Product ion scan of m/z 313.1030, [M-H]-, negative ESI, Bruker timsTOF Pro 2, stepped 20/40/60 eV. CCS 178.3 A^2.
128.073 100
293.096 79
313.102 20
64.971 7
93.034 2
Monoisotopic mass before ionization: 314.1100. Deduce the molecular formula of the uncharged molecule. C14H19FN2O3S. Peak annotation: 293.096 C14H17N2O3S-; 64.971 HO2S-. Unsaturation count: 6. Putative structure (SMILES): CC(=O)Nc1cc(S(=O)(=O)NC2CCCC2C)ccc1F. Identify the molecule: N-{2-fluoro-5-[(2-methylcyclopentyl)sulfamoyl]phenyl}acetamide.
